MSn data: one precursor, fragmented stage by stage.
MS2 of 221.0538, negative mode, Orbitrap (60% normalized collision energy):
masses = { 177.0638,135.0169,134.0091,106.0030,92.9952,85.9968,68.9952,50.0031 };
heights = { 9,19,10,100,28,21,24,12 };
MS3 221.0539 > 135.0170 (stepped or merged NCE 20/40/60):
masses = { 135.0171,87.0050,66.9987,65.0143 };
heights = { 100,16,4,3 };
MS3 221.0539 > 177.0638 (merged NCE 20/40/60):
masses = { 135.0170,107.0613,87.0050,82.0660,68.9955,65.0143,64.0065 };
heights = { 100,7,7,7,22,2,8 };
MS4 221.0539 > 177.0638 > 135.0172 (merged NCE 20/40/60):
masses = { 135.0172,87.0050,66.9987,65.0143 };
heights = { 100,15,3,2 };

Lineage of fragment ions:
C8H8F3N2O2- -(C4H6O2)-> C4H2F3N2-
C8H8F3N2O2- -(CO2)-> C7H8F3N2- -(C3H6)-> C4H2F3N2-
Adduct: [M-H]-
Formula: C8H9F3N2O2
Smiles: C(F)(F)(F)c1c(C(=O)O)cnn1C(C)C
